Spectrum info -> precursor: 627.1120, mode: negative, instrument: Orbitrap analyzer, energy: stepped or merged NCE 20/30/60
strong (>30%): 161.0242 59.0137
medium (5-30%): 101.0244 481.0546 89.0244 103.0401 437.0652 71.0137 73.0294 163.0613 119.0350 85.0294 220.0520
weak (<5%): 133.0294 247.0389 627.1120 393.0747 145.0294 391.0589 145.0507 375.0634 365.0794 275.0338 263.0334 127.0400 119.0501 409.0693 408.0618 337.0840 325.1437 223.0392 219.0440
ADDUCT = [M-H]-
FORMULA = C33H24O13
SMILES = CC1OC(Oc2ccc3ccc(=O)oc3c2-c2c(O)ccc3cc(Oc4ccc5ccc(=O)oc5c4)c(=O)oc23)C(O)C(O)C1O
NAME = Edgeworoside A
